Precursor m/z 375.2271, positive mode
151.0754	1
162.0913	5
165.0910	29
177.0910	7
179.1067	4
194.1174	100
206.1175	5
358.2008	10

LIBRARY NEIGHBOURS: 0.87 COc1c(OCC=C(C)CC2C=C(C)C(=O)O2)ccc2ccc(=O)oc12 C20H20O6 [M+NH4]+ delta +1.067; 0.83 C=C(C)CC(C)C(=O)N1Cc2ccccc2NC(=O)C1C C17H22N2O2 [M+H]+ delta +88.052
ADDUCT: [M+H]+
NEUTRAL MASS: 374.2206
FORMULA: C21H30N2O4
SMILES: COc1cc(CCN)c(Cc2cc(OC)c(OC)cc2CCN)cc1OC
INSTRUMENT: Orbitrap ID-X
COLLISION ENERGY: 30% (normalized)
